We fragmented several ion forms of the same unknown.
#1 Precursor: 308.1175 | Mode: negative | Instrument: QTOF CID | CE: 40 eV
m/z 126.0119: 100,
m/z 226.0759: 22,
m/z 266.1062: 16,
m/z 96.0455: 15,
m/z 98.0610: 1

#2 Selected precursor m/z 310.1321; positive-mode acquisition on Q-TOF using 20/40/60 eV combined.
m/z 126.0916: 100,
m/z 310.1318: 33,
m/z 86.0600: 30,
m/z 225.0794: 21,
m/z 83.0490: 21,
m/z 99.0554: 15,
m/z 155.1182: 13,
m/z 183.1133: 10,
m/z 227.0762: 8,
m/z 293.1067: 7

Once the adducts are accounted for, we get 309.1248 from 308.1175 as [M-H]-, 309.1248 from 310.1321 as [M+H]+.
{"formula": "C15H20ClN3O2", "fragments": "from the [M+H]+ precursor, 225.0794 C11H14ClN2O+, 126.0916 C7H12NO+, 99.0554 C4H7N2O+, 86.0600 C4H8NO+, 83.0490 C5H7O+", "smiles": "c1(NC(=O)CN2CCNC(=O)CC2(C)C)cccc(Cl)c1"}
